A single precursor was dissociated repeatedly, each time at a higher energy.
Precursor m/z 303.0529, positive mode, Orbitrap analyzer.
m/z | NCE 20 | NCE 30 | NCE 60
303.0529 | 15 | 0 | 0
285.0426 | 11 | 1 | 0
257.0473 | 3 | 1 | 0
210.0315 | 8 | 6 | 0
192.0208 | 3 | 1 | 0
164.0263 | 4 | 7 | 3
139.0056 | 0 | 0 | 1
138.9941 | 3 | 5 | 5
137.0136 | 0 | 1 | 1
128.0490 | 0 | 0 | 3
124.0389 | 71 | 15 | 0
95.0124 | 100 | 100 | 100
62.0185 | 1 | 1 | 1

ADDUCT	[M+H]+
FORMULA	C15H11ClN2O3
SMILES	O=C(NCc1cc(-c2ccc(Cl)cc2)on1)c1ccco1
